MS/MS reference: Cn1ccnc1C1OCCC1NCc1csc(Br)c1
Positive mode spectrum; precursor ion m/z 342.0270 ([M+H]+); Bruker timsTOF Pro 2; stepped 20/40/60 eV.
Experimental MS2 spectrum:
(95.0608,10) = C5H7N2+
(96.0033,21) = C5H4S+
(123.0921,10) = C7H11N2+
(151.0871,16) = C8H11N2O+
(153.1024,16) = C8H13N2O+
(174.9214,100) = C5H4BrS+
(268.9745,12)
(324.0165,13) = C13H15BrN3S+
(342.0272,40) = C13H17BrN3OS+
